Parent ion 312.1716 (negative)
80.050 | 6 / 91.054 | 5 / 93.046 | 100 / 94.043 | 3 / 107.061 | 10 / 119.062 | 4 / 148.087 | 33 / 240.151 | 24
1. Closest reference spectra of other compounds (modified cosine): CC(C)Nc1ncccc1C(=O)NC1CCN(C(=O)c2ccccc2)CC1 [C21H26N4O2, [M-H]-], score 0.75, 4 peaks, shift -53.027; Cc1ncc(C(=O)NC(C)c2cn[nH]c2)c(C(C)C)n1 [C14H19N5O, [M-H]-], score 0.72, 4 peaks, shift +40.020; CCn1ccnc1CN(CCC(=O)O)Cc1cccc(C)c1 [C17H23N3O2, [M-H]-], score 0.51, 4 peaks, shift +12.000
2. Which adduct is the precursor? [M-H]-
3. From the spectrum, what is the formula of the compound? C18H23N3O2
4. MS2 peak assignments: 240.151 C15H18N3-; 148.087 C8H10N3-; 93.046 C5H5N2-
5. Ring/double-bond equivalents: 9
6. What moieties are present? carboxylic acid, tertiary amine, benzene ring, piperidine, pyrazole
7. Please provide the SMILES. CCn1cc(C2CCN(Cc3ccccc3C(=O)O)CC2)cn1
8. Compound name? 2-{[4-(1-ethyl-1H-pyrazol-4-yl)piperidin-1-yl]methyl}benzoic acid
9. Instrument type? Bruker timsTOF Pro 2
10. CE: 60 eV
11. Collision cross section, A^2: 177.2
